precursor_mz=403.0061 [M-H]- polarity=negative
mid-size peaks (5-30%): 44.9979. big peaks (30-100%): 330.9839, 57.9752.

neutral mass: 404.0137
formula: C17H12N2O6S2
smiles: O=C(O)CCN1C(=O)C(=Cc2ccc(-c3ccc([N+](=O)[O-])cc3)o2)SC1=S
instrument: Orbitrap ID-X
collision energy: NCE 20
